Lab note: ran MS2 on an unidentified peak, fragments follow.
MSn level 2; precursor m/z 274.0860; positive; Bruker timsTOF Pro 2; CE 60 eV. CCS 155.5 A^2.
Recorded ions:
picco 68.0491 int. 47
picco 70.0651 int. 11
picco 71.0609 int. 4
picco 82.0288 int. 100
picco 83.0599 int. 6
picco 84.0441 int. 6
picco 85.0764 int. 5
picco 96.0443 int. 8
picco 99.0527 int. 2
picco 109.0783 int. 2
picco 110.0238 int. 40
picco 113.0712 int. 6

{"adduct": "[M+H]+", "formula": "C10H15N3O4S", "smiles": "Cc1cc(C(=O)N2CCN(S(C)(=O)=O)CC2)on1"}
